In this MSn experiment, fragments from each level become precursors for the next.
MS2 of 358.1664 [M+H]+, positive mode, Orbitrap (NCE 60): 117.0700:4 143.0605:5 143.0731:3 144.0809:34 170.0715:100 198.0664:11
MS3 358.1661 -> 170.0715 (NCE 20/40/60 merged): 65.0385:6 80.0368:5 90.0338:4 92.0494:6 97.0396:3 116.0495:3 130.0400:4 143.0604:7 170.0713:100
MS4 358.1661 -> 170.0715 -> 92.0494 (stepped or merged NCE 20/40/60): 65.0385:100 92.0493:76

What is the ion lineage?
C21H20N5O+ -(C11H12N2O)-> C10H8N3+ -(C4H2N2)-> C6H6N+
Suggest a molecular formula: C21H19N5O
Structure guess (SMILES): O=C(NCCc1c[nH]c2ccccc12)c1cccc(Nc2ncccn2)c1
